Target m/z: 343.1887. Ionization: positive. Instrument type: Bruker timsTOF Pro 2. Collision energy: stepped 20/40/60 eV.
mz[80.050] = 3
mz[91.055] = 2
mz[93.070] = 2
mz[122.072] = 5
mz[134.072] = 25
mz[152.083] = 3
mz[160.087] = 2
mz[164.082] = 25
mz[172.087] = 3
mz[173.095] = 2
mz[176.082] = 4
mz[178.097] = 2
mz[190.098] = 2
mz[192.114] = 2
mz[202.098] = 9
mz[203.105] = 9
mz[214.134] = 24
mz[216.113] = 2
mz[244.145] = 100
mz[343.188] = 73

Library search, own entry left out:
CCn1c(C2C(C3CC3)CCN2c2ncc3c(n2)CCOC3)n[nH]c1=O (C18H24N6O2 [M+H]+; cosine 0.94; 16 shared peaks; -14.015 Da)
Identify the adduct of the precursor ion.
[M+H]+
So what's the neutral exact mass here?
342.1804
Formula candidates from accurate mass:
C14H31FN2O2S2 (+1.0 ppm), C16H26F4O3 (-1.1 ppm), C17H22N6O2 (+2.9 ppm), C17H30N2OS2 (+4.3 ppm); 45 CHNOPSFCl formulas within 10 ppm
Based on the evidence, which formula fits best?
C17H22N6O2
Label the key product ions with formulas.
244.145 C14H18N3O+; 214.134 C13H16N3+; 203.105 C9H11N6+; 202.098 C11H12N3O+; 176.082 C9H10N3O+; 164.082 C8H10N3O+; 134.072 C7H8N3+; 122.072 C6H8N3+
Q: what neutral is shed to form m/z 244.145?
C3H5N3O
SMILES:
Cn1c(C2C(C3CC3)CCN2c2ncc3c(n2)CCOC3)n[nH]c1=O
